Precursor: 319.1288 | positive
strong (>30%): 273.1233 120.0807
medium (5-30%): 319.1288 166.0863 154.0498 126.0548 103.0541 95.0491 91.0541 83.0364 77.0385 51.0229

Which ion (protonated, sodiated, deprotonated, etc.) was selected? [M+H]+
Formulas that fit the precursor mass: C16H18N2O5 (-0.2 ppm), C19H23ClS (+2.0 ppm), C10H24Cl2N4O3 (-3.2 ppm), C9H15FN8O4 (+4.7 ppm); 26 CHNOPSFCl formulas within 5 ppm
Molecular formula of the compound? C16H18N2O5
Fragment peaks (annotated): 273.1233 C15H17N2O3+; 166.0863 C9H12NO2+; 126.0548 C6H8NO2+; 120.0807 C8H10N+; 103.0541 C8H7+; 91.0541 C7H7+; 83.0364 C4H5NO+; 77.0385 C6H5+
What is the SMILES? COc1cc(CCC(=O)NC(Cc2ccccc2)C(=O)O)on1
Instrument: Orbitrap ID-X, MSn scans merged into one pseudo-MS2
Collision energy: merged NCE 15/20/40/60
